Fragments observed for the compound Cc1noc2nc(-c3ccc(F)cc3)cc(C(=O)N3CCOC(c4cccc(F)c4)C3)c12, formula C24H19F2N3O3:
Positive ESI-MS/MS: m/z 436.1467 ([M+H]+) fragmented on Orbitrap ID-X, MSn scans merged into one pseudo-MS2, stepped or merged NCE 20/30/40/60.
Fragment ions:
m/z 436.1469 : 15 <C24H20F2N3O3+>, 298.0987 : 47 <C16H13FN3O2+>, 283.0879 : 47 <C16H12FN2O2+>, 257.0721 : 100 <C14H10FN2O2+>, 239.0616 : 15 <C14H8FN2O+>, 227.0616 : 9 <C13H8FN2O+>, 108.0442 : 10, 78.0337 : 10
